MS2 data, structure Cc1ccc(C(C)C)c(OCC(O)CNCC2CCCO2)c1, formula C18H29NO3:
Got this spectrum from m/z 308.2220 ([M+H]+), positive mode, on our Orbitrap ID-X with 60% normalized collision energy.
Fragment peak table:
BIG PEAKS: 147.0800 [C10H11O+] 119.0852 [C9H11+] 85.0644 [C5H9O+] 70.0648 [C4H8N+] 67.0538 [C5H7+] 43.0177 [C2H3O+]
MID-SIZE PEAKS: 158.1172 [C8H16NO2+] 140.1067 [C8H14NO+] 121.0644 [C8H9O+] 114.0909 [C6H12NO+] 105.0695 [C8H9+] 96.0804 [C6H10N+] 94.0647 [C6H8N+] 86.0596 [C4H8NO+] 57.0696 [C4H9+] 44.0493 [C2H6N+]
